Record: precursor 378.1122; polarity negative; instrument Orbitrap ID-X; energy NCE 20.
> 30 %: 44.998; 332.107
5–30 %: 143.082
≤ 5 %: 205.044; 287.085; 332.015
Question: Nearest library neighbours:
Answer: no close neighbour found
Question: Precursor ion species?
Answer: [M+HCOO]-
Question: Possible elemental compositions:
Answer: C16H19N3O3S (-2.1 ppm), C16H16F5NO (-3.6 ppm), C8H18ClF2N7O3 (+3.7 ppm), C24H15NO (-4.1 ppm); 35 CHNOPSFCl formulas within 5 ppm
Question: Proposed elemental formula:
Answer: C16H19N3O3S
Question: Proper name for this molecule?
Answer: 1-[3-(1,3-benzothiazol-2-yl)propanoyl]-4-hydroxypiperidine-4-carboxamide
Question: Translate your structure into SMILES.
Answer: NC(=O)C1(O)CCN(C(=O)CCc2nc3ccccc3s2)CC1
